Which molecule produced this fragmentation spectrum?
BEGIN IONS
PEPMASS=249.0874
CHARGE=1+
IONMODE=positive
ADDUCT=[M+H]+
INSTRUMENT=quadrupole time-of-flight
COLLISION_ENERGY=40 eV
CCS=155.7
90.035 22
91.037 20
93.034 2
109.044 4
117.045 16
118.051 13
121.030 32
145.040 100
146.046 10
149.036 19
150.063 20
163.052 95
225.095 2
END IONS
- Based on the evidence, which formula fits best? C12H12N2O4
- Structure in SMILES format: COCCc1nc(-c2ccc(C(=O)O)cc2)no1
